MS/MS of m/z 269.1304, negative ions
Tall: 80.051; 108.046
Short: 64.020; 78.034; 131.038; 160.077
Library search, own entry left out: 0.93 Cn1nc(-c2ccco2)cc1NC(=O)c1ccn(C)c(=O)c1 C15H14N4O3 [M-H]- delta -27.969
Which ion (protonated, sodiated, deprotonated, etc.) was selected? [M-H]-
How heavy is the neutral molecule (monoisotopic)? 270.1368
Which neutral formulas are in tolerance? C14H23O3P (-3.0 ppm), C16H18N2O2 (+3.1 ppm), C8H23ClN6S (-6.2 ppm), C11H24FO4P (-7.2 ppm); 19 CHNOPSFCl formulas within 10 ppm
Provide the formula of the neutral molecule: C16H18N2O2
Annotate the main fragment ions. 108.046 C6H6NO-; 80.051 C5H6N-
To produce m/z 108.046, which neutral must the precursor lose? C10H11NO
Present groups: amide; benzene ring; pyridine
Proposed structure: N(C(=O)c1ccn(C)c(=O)c1)c1ccccc1CCC
Instrument: Bruker timsTOF Pro 2
Energy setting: 40 eV
Collision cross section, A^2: 167.7
